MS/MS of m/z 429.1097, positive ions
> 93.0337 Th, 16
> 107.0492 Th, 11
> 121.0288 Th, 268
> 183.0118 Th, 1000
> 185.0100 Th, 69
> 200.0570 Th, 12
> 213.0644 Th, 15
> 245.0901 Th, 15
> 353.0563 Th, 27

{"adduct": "[M+H]+", "candidate_formulas": "C21H17FN2O7 (+1.0 ppm), C19H19F3N2O4S (+1.5 ppm), C22H18F2N2O3S (+4.2 ppm), C15H19F3N2O9 (-4.3 ppm); 279 CHNOPSFCl formulas within 10 ppm", "formula": "C19H19F3N2O4S", "groups": "amide; sulfone; aniline nitrogen; benzene ring; morpholine; trifluoromethyl", "smiles": "C(=O)(Nc1cc(C(F)(F)F)ccc1N1CCOCC1)c1ccc(S(C)(=O)=O)cc1", "name": "4-methanesulfonyl-N-[2-(morpholin-4-yl)-5-(trifluoromethyl)phenyl]benzamide", "instrument": "Bruker timsTOF Pro 2", "collision_energy": "40 eV", "ccs": "203.5"}
